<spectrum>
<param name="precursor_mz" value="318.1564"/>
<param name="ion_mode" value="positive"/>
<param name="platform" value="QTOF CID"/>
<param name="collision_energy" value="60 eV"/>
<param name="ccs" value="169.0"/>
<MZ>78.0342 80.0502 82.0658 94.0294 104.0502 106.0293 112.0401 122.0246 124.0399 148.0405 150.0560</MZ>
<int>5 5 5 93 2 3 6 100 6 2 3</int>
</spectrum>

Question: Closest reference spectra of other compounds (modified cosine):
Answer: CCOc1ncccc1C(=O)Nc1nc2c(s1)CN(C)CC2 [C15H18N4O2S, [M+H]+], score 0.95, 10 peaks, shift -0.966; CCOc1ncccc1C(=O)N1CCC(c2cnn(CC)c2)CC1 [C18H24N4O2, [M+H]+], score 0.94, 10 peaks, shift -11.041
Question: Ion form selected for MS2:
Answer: [M+H]+
Question: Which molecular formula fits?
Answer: C15H19N5O3
Question: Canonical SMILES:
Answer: CCOc1ncccc1C(=O)N1CCC(O)(Cn2ccnn2)C1
